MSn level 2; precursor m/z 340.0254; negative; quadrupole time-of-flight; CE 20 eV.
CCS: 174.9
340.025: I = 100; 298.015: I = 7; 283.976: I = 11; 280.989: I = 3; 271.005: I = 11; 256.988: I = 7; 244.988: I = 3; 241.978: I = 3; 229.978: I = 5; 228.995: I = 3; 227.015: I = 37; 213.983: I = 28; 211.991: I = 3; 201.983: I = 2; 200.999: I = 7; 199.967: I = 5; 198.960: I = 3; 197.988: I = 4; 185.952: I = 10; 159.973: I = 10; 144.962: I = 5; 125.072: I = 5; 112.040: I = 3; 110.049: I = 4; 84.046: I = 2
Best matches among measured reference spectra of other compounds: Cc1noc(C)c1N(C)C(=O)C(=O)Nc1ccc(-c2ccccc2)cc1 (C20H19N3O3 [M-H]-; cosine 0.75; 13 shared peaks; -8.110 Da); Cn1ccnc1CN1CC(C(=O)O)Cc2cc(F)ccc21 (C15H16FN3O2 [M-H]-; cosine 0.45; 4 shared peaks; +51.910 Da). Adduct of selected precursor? [M-H]-. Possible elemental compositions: C14H13Cl2N3O3 (-2.1 ppm), C11H13ClFNO8 (+3.8 ppm), C9H16Cl2F3N3OS (-4.8 ppm), C10H5F6N5O2 (-6.1 ppm), C12H8FN3O8 (+9.2 ppm); 117 CHNOPSFCl formulas within 10 ppm. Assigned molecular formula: C14H13Cl2N3O3. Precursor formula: C14H12Cl2N3O3-. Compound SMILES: Cc1noc(C)c1N(C)C(=O)C(=O)Nc1ccc(Cl)c(Cl)c1. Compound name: N'-(3,4-dichlorophenyl)-N-(3,5-dimethyl-1,2-oxazol-4-yl)-N-methylethanediamide.
